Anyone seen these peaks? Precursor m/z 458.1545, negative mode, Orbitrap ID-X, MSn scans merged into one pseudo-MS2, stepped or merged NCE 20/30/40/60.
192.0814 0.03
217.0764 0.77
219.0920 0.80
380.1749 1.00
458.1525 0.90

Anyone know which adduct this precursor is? [M-H]-. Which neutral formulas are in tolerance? C26H25N3O3S (+0.2 ppm), C15H31Cl2F4N5S (+1.0 ppm), C19H36ClFNO2PS2 (+4.4 ppm); 117 CHNOPSFCl formulas within 5 ppm. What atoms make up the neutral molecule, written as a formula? C26H25N3O3S. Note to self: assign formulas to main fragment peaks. 219.0920 C15H11N2-, 217.0764 C15H9N2-. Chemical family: Organoheterocyclic compounds > Quinolines and derivatives > Phenylquinolines. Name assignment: Pavinetant. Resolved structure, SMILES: CCC(NC(=O)c1c(NS(C)(=O)=O)c(-c2ccccc2)nc2ccccc12)c1ccccc1.
